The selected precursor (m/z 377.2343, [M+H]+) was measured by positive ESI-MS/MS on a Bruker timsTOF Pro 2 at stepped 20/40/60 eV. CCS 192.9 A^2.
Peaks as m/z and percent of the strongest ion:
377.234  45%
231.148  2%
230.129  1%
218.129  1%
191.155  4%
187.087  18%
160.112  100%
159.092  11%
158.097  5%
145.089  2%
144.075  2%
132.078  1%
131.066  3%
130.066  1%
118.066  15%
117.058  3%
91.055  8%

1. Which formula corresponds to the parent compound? C23H28N4O
2. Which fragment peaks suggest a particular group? 91.055 = benzyl/tropylium
3. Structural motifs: amide; aniline nitrogen; benzene ring; pyrrolidine; imidazole
4. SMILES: CCc1nc2ccccc2n1CC(=O)N(C)Cc1ccccc1N1CCCC1
